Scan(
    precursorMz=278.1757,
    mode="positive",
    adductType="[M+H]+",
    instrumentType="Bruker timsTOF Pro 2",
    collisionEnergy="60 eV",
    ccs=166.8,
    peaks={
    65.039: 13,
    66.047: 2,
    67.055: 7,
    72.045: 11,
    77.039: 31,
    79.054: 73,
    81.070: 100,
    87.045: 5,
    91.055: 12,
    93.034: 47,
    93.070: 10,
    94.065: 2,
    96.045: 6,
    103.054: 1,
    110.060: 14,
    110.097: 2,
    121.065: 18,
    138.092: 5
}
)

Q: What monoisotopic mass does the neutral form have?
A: 277.1678
Q: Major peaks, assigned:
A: 121.065 C8H9O+; 110.060 C6H8NO+; 93.034 C6H5O+; 91.055 C7H7+; 81.070 C6H9+; 79.054 C6H7+; 77.039 C6H5+; 65.039 C5H5+
Q: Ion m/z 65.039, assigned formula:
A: C5H5+
Q: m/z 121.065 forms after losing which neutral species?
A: C8H15NO2
Q: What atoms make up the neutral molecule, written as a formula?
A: C16H23NO3
Q: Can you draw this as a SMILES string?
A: COC(=O)C1C2CCC(C2)C1NC(=O)C1CC=CCC1
Q: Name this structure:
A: methyl 3-(cyclohex-3-ene-1-amido)bicyclo[2.2.1]heptane-2-carboxylate
